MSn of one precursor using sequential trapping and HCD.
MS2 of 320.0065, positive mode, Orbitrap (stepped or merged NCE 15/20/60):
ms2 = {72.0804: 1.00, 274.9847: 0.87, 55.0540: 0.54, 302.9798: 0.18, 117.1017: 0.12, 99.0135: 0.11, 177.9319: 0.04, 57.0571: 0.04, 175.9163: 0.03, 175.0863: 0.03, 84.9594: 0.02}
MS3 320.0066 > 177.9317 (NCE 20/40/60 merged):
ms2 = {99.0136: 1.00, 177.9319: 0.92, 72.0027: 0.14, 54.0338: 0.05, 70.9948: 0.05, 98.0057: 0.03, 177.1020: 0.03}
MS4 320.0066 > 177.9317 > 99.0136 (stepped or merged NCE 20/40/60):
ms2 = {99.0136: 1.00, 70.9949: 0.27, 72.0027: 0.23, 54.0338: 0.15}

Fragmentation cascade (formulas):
C10H15BrN3O2S+ -(C6H10N2O2)-> C4H5BrNS+ -(Br)-> C4H5NS+
{"adduct": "[M+H]+", "formula": "C10H14BrN3O2S", "smiles": "CC(C)C(NC(=O)Nc1cscc1Br)C(N)=O"}
